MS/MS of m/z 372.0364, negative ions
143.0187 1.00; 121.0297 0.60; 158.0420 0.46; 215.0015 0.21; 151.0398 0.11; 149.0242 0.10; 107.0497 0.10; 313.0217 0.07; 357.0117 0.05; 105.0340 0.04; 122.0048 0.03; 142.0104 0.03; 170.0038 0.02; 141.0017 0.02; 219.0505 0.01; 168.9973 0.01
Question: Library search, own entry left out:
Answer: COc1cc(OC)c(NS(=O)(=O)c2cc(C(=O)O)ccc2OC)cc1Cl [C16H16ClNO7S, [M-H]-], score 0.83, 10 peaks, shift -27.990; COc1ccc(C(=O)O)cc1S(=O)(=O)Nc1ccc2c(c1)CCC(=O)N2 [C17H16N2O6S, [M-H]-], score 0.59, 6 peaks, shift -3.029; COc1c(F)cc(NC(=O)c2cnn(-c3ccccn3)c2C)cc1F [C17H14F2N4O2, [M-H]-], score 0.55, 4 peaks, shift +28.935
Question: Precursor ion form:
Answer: [M-H]-
Question: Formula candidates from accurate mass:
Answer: C15H13F2NO6S (+1.4 ppm), C9H14F2N5O5PS (+4.1 ppm), C15H14ClF2N3O2S (-7.1 ppm); 158 CHNOPSFCl formulas within 10 ppm
Question: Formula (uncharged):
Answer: C15H13F2NO6S
Question: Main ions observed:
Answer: 357.0117 C14H9F2NO6S-; 215.0015 C8H7O5S-; 158.0420 C7H6F2NO-; 122.0048 C6HFNO-; 121.0297 C7H5O2-; 107.0497 C7H7O-; 105.0340 C7H5O-
Question: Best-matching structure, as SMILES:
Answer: COc1ccc(C(=O)O)cc1S(=O)(=O)Nc1cc(F)c(OC)c(F)c1
Question: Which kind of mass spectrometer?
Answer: Bruker timsTOF Pro 2
Question: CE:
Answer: 40 eV
Question: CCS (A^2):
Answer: 177.1
